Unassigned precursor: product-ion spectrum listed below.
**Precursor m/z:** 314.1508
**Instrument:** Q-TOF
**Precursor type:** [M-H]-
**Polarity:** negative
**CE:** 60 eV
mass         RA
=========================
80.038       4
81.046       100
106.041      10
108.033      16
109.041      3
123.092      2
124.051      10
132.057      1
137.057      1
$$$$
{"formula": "C17H21N3O3", "smiles": "c1cc(C(=O)O)ccc1CCNC(=O)c1cn(C(C)C)nc1C", "name": "4-(2-{[3-methyl-1-(propan-2-yl)-1H-pyrazol-4-yl]formamido}ethyl)benzoic acid"}
